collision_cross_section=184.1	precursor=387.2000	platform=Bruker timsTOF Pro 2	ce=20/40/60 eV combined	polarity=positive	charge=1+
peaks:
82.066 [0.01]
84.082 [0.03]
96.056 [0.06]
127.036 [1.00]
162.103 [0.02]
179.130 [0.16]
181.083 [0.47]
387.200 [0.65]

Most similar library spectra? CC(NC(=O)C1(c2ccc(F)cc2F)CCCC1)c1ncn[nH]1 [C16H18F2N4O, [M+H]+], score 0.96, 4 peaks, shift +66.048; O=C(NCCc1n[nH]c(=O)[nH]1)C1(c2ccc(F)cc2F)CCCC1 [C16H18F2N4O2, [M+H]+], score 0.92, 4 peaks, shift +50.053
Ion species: [M+H]+
What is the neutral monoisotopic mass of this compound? 386.1918
Give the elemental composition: C21H24F2N4O
Write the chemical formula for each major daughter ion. 181.083 C11H11F2+, 179.130 C9H15N4+, 127.036 C7H5F2+
SMILES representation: O=C(N1CCC(Nc2cccnn2)CC1)C1(c2ccc(F)cc2F)CCCC1
Library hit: N-{1-[1-(2,4-difluorophenyl)cyclopentanecarbonyl]piperidin-4-yl}pyridazin-3-amine
